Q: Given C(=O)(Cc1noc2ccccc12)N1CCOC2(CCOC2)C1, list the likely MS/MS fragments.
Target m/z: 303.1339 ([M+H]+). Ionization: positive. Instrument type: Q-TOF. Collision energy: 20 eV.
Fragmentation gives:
83.0503 = 77 C5H7O+, 132.0455 = 3 C8H6NO+, 144.1031 = 3 C7H14NO2+, 203.0822 = 21 C11H11N2O2+, 204.0666 = 2 C11H10NO3+, 233.0931 = 13 C12H13N2O3+, 285.1240 = 13 C16H17N2O3+, 303.1344 = 100 C16H19N2O4+
Collision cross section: 168.1
